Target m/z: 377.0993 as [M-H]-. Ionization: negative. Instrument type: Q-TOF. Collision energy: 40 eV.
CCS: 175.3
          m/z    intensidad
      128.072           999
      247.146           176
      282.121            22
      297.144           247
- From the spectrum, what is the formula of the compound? C15H20F2N2O5S
- SMILES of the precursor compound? CC(NS(=O)(=O)N1CCC(C(=O)O)CC1)c1cccc(OC(F)F)c1
